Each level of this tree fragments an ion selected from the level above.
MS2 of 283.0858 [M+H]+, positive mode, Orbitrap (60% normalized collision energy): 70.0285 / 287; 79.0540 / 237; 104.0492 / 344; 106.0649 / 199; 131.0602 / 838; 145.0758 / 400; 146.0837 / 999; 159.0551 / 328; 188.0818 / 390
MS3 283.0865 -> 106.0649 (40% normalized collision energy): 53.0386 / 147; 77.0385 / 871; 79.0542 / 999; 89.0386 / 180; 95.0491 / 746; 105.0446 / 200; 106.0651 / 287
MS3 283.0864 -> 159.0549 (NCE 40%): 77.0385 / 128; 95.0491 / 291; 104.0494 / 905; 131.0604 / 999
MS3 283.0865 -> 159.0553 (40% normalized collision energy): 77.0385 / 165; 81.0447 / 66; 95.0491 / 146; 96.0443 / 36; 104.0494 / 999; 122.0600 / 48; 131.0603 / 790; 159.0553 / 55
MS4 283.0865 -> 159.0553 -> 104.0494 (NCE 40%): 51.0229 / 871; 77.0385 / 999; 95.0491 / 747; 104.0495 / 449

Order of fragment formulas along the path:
C11H15N4O3S+ -(C2H8N2O2S)-> C9H7N2O+ -(C2HNO)-> C7H6N+
Which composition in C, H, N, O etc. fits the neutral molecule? C11H14N4O3S. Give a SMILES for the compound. Cc1c(C(=O)NCCS(N)(=O)=O)ccc2cncn12.
